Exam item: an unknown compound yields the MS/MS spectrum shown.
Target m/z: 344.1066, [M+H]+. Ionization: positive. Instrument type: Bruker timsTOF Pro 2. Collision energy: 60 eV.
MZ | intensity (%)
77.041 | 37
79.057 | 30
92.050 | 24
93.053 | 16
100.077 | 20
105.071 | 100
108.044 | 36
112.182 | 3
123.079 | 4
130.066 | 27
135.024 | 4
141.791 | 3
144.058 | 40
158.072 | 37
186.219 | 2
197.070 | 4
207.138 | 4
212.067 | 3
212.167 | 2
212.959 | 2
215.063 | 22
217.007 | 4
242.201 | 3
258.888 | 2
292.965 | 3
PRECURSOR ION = C17H18N3O3S+
FORMULA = C17H17N3O3S
RDBE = 11
GROUPS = amide; aniline nitrogen; nitrile; sulfonamide; benzene ring
SMILES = c1(NS(=O)(=O)c2ccc(NC(=O)CC)cc2)ccc(CC#N)cc1
